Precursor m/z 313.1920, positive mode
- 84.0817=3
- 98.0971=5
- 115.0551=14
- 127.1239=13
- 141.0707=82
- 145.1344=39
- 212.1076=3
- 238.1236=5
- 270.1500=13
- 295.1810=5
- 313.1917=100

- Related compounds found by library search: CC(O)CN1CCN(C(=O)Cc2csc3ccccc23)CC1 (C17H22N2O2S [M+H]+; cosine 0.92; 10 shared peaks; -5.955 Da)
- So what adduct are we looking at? [M+H]+
- Deduce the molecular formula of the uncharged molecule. C19H24N2O2
- Assign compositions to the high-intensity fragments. 295.1810 C19H23N2O+; 270.1500 C17H20NO2+; 145.1344 C7H17N2O+; 141.0707 C11H9+; 127.1239 C7H15N2+
- Identify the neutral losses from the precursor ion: H2O (water) to 295.1810
- Rings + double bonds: 9
- Enter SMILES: c1ccc2cc(CC(=O)N3CCN(CC(C)O)CC3)ccc2c1
- Which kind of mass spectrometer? Bruker timsTOF Pro 2
- Which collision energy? stepped 20/40/60 eV
- CCS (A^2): 174.2
